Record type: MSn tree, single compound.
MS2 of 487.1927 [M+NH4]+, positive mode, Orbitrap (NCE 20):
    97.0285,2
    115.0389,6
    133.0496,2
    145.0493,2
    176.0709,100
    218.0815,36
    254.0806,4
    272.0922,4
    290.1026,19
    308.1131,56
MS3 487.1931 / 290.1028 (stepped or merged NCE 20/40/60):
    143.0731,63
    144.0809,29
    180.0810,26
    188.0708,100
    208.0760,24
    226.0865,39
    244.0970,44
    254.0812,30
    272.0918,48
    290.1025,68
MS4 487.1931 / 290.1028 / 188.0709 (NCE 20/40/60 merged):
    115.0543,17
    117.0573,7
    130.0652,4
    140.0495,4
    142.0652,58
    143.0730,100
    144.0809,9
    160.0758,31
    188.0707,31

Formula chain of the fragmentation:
C21H31N2O11+, minus C6H15NO6 gives C15H16NO5+, minus C4H6O3 gives C11H10NO2+
Q: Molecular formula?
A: C21H27NO11
Q: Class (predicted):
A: Indoles and derivatives / Indolyl carboxylic acids and derivatives
Q: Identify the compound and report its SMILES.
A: O=C(O)Cc1cn(C2OCC(O)C(O)C2OC2OC(CO)C(O)C(O)C2O)c2ccccc12
